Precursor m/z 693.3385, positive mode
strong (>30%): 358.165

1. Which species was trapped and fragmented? [2M+Na]+
2. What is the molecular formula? C19H21N5O
3. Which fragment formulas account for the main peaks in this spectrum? 358.165 C19H21N5NaO+
4. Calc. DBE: 12
5. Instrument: Bruker timsTOF Pro 2
6. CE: 20 eV
7. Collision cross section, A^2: 266.8
